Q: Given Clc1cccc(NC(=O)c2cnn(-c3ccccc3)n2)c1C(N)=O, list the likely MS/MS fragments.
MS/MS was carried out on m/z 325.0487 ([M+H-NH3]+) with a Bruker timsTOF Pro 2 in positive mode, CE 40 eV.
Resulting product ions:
89.038   4, 116.049   6, 117.045   10, 172.051   100, 179.985   7
Ion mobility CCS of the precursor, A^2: 171.6
